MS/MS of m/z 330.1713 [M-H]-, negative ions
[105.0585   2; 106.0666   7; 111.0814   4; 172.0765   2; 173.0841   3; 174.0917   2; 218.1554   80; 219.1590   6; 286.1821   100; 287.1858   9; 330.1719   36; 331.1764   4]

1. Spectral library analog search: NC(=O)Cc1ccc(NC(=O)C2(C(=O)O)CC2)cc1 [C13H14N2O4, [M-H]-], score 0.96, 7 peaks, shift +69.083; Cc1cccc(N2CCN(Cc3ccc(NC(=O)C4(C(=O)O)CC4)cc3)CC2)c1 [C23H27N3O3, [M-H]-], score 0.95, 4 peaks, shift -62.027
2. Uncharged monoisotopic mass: 331.1784
3. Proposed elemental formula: C19H25NO4
4. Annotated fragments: 286.1821 C18H24NO2-; 218.1554 C14H20NO-; 111.0814 C7H11O-; 106.0666 C7H8N-
5. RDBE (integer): 8
6. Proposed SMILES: CC1CCCC(OCc2cccc(NC(=O)C3(C(=O)O)CC3)c2)C1
7. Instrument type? Bruker timsTOF Pro 2
8. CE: 20/40/60 eV combined
9. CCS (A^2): 192.3
